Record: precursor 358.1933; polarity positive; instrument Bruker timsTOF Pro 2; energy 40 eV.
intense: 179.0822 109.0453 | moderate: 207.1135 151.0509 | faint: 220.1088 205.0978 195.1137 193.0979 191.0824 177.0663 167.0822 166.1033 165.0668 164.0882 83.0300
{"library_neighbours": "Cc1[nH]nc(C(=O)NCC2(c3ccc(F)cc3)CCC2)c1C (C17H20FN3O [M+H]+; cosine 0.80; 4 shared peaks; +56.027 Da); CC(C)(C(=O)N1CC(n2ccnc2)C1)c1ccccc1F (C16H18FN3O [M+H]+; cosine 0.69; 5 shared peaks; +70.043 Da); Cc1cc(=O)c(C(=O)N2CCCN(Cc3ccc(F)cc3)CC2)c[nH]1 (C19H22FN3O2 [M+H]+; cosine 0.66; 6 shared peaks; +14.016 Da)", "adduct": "[M+H]+", "neutral_mass": "357.1853", "candidate_formulas": "C20H24FN3O2 (+2.2 ppm), C13H32N3O4PS (+2.5 ppm), C18H32NO2PS (-8.7 ppm); 47 CHNOPSFCl formulas within 10 ppm", "formula": "C20H24FN3O2", "smiles": "CCOC(=O)c1ccc(N2CCCN(Cc3ccc(F)cc3)CC2)nc1"}
